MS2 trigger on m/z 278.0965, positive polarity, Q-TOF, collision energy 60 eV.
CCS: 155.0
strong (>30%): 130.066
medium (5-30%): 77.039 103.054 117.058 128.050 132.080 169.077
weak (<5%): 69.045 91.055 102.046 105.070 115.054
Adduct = [M+H]+
Neutral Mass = 277.0885
Precursor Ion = C13H16N3O2S+
Fragments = 169.077 C11H9N2+; 132.080 C9H10N+; 130.066 C9H8N+; 103.054 C8H7+; 77.039 C6H5+
Diagnostic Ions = 77.039 = phenyl
Formula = C13H15N3O2S
Rdbe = 8
Groups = aniline nitrogen; sulfonamide; benzene ring; imidazole
Smiles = CS(=O)(=O)N1CC(n2ccnc2)Cc2ccccc21
